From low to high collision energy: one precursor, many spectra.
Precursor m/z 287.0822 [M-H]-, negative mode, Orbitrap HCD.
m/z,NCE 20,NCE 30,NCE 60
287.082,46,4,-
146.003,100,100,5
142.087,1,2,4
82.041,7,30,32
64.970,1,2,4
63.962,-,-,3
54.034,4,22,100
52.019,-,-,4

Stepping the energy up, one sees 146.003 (C3H4N3O2S-) lose its lead to 54.034 (C3H4N-).
Product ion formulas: 146.003 C3H4N3O2S-, 82.041 C3H4N3-, 54.034 C3H4N-
What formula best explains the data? C10H16N4O4S
Structure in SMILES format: Cn1nncc1S(=O)(=O)N1CCC(C)(C)C1C(=O)O
